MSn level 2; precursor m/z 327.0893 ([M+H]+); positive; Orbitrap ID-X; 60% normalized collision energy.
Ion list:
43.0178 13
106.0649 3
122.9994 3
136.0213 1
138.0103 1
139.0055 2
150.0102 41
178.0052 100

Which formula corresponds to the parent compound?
C18H15ClN2O2
Which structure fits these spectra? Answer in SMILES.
c1(-c2noc(C)c2C(=O)N(C)c2ccccc2)ccccc1Cl
